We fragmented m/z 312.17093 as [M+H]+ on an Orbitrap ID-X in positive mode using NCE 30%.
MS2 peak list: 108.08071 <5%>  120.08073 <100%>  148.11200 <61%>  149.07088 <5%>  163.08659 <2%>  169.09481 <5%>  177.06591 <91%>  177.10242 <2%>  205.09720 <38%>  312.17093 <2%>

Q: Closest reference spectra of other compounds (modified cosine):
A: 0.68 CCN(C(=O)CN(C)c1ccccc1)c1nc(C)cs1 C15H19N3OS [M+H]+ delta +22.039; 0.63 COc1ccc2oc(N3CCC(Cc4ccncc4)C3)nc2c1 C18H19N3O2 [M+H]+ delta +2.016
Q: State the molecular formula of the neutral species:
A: C18H21N3O2
Q: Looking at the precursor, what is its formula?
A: C18H22N3O2+
Q: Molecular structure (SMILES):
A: CN(CCCNc1cccc2c1NC(=O)CO2)c1ccccc1
